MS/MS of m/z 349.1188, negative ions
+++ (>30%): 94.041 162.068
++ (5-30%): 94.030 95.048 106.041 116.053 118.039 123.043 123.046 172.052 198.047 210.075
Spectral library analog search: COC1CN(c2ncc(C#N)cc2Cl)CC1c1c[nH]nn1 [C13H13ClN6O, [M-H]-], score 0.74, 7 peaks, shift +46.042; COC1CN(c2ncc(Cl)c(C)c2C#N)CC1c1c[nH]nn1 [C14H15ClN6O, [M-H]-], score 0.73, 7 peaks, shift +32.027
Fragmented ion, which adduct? [M-H]-
Formula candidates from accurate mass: C10H16F2N8O4 (-0.5 ppm), C15H19ClN6O2 (+0.8 ppm), C10H24FN2O8P (+1.8 ppm), C15H27ClN2OS2 (+2.1 ppm), C14H24FN2O3PS (+9.0 ppm); 87 CHNOPSFCl formulas within 10 ppm
What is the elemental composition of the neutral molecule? C15H19ClN6O2
Assigned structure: COC1CN(c2ncc(C(=O)N(C)C)cc2Cl)CC1c1c[nH]nn1
Title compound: 5-chloro-6-[(3S,4S)-3-methoxy-4-(1H-1,2,3-triazol-4-yl)pyrrolidin-1-yl]-N,N-dimethylpyridine-3-carboxamide
MS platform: Bruker timsTOF Pro 2
Energy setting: 60 eV
Collision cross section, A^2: 183.9
